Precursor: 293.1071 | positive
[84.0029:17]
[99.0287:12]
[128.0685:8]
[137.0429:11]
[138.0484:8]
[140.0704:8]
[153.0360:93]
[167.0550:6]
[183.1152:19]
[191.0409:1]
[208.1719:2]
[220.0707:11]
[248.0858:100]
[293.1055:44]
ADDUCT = [M+H]+
FORMULA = C13H16N4O2S
FRAGMENTS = 248.0858 C12H14N3OS+; 167.0550 C6H7N4O2+; 153.0360 C8H9OS+; 137.0429 C8H9S+
NEUTRAL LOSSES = CH3NO (formamide (or NH3 + CO)) to 248.0858
SMILES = CCc1sc(C(=O)Nc2cnn(CC(N)=O)c2)cc1C
NAME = N-[1-(carbamoylmethyl)-1H-pyrazol-4-yl]-5-ethyl-4-methylthiophene-2-carboxamide
INSTRUMENT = Bruker timsTOF Pro 2
COLLISION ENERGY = 20 eV
CCS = 250.9
